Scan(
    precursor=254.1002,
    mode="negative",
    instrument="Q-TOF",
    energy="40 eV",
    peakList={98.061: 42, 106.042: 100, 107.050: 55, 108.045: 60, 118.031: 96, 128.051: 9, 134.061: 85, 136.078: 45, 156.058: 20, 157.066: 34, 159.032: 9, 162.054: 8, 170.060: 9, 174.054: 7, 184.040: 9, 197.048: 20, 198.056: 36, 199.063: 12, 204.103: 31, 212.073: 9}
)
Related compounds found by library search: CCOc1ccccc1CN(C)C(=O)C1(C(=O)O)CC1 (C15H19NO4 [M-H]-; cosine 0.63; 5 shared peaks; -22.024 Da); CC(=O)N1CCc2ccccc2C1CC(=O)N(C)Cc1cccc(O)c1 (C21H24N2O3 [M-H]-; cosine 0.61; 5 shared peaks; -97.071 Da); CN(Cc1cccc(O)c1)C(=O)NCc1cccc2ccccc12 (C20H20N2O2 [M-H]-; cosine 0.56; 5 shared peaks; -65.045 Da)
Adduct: [M-H]-
State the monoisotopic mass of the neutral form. 255.1071
Formula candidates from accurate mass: C8H21N3O2S2 (-0.2 ppm), C13H15F2NO2 (+1.5 ppm), C10H16F3NO3 (-2.9 ppm), C10H22ClNO2S (+5.9 ppm), C8H18FN3O3S (+8.6 ppm); 15 CHNOPSFCl formulas within 10 ppm
So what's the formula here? C13H15F2NO2
Functional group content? amide; phenol; benzene ring
Give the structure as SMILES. CC1C(C(=O)N(C)Cc2cccc(O)c2)C1(F)F
Best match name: rac-(1R,3S)-2,2-difluoro-N-[(3-hydroxyphenyl)methyl]-N,3-dimethylcyclopropane-1-carboxamide
